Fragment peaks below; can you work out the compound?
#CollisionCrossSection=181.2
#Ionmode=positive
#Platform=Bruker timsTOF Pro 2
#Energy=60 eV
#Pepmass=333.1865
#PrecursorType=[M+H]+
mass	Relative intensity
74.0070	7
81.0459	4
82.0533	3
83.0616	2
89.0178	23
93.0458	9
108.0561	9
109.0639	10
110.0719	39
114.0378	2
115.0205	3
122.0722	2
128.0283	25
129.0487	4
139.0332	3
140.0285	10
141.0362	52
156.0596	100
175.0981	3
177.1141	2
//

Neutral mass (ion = [M+H]+): 333.1865 - 1.0073 = 332.1792 Da.
32 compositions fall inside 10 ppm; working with C16H24N6S (+2.7 ppm; RDBE 8).
Fragment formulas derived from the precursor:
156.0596 C6H10N3S+, loss of C10H15N3
141.0362 C5H7N3S+, loss of C11H18N3
128.0283 C4H6N3S+, loss of C12H19N3
110.0719 C5H8N3+, loss of C11H17N3S
109.0639 C5H7N3+, loss of C11H18N3S
Product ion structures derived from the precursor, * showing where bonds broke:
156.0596 *CCCc1nnc(SC)n1*
141.0362 *CCc1nnc(SC)n1*
128.0283 *Cc1nnc(SC)n1*
110.0719 *Nc1nccc(C)n1
These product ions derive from CSc1nnc(CCCNc2nccc(C)n2)n1C1CCCC1, molecular formula C16H24N6S.
Exact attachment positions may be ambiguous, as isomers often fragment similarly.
